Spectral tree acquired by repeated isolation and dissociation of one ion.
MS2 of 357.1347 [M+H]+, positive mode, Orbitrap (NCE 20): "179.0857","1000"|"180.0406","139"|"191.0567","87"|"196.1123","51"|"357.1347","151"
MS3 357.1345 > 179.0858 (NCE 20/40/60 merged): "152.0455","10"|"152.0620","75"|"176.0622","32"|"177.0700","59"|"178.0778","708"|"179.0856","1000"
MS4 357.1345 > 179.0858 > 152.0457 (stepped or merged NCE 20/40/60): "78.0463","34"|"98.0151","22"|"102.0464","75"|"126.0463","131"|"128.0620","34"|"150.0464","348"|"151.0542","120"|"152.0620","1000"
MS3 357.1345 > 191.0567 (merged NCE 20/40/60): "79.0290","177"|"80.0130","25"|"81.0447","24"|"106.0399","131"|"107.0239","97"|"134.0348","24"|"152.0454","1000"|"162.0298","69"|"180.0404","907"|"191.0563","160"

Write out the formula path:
C21H17N4O2+ -(C7H6N4O2)-> C14H11+
C21H17N4O2+ -(C13H10)-> C8H7N4O2+
{"formula": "C21H16N4O2", "smiles": "O=C(c1ccc2[nH]c(=O)[nH]c2n1)N1Cc2ccccc2-c2ccccc2C1"}
